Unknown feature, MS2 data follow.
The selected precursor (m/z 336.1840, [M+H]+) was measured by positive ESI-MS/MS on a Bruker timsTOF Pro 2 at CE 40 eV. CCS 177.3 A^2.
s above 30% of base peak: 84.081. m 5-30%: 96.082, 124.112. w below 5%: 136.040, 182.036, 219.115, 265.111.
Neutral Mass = 335.1764
Fragments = 124.112 C8H14N+; 96.082 C6H10N+; 84.081 C5H10N+
Formula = C18H26ClN3O
Rdbe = 7
Groups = amide, tertiary amine, benzene ring, pyrrolidine, aryl chloride
Name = N-(4-chlorophenyl)-3-{3-[(pyrrolidin-1-yl)methyl]pyrrolidin-1-yl}propanamide
Smiles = C1CCCN1CC1CCN(CCC(=O)Nc2ccc(Cl)cc2)C1
